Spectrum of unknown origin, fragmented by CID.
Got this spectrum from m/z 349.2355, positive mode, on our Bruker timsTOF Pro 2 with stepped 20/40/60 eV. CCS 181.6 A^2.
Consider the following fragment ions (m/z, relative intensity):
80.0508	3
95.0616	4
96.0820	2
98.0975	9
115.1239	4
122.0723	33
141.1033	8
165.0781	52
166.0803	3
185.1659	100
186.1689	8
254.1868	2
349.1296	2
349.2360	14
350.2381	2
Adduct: [M+H]+
Formula: C17H28N6O2
Smiles: CC(C)C(=O)NCC1CCCN(C(=O)NCCNc2ncccn2)C1
